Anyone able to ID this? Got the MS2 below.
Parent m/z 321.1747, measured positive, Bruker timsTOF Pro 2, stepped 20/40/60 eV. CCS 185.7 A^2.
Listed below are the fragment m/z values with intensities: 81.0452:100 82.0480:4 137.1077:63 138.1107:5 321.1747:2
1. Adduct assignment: [M+H]+
2. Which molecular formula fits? C16H24N4OS
3. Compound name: 4-[(1-tert-butyl-1H-pyrazol-4-yl)methyl]-2-(4-methyl-1,3-thiazol-2-yl)morpholine
4. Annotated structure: Cc1csc(C2CN(Cc3cnn(C(C)(C)C)c3)CCO2)n1
